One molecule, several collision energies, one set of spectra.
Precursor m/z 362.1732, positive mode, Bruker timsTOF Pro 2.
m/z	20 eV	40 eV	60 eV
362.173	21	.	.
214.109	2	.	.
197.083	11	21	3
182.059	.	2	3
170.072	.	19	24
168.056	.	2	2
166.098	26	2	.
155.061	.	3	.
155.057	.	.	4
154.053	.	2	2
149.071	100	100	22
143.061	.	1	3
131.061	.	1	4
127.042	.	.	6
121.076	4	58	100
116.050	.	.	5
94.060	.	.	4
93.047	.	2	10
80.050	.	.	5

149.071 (C8H9N2O+) rules the low-energy spectrum, and 121.076 (C7H9N2+) rules the high-energy one.
Which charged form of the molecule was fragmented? [M+H]+
Major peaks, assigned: 197.083 C11H9N4+, 166.098 C8H12N3O+, 149.071 C8H9N2O+, 121.076 C7H9N2+
Neutral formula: C19H19N7O
Structure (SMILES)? Cc1nccc(CCC(=O)Nc2n[nH]c3c2c(-c2ccccc2)nn3C)n1
